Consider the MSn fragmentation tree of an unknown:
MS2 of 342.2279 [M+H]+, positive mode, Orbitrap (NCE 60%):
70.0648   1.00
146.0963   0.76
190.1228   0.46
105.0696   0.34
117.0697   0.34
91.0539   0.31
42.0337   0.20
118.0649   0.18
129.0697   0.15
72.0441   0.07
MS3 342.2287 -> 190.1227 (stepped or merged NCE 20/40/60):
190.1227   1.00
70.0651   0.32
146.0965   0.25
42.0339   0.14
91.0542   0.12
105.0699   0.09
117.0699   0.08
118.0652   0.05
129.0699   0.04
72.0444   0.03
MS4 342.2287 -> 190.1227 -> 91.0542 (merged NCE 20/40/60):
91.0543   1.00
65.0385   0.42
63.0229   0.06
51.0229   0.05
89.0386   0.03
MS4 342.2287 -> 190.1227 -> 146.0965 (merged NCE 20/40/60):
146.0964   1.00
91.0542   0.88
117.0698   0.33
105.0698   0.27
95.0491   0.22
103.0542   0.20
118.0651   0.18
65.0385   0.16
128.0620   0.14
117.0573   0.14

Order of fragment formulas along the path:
C19H28N5O+ -(C7H12N4)-> C12H16NO+ -(C5H9NO)-> C7H7+
C19H28N5O+ -(C7H12N4)-> C12H16NO+ -(C2H4O)-> C10H12N+
FORMULA: C19H27N5O
SMILES: CC(c1nnnn1C1CCCCC1)N1CCOC(c2ccccc2)C1
